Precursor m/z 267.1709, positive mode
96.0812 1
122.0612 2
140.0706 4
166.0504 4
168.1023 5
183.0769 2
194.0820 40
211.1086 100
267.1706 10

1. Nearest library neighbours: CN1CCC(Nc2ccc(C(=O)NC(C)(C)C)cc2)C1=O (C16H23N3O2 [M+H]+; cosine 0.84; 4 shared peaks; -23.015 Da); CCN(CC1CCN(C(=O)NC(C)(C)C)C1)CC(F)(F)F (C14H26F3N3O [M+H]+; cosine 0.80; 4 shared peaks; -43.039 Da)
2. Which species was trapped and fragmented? [M+H]+
3. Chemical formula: C14H22N2O3
4. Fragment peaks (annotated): 211.1086 C10H15N2O3+; 194.0820 C10H12NO3+; 168.1023 C9H14NO2+; 166.0504 C8H8NO3+; 140.0706 C7H10NO2+
5. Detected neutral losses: C4H8 (butene) to 211.1086
6. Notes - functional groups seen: ester, amide
7. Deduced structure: CCOC(=O)c1c(C)[nH]c(C(=O)NC(C)(C)C)c1C
8. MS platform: Bruker timsTOF Pro 2
9. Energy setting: 20 eV
10. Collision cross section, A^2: 165.5
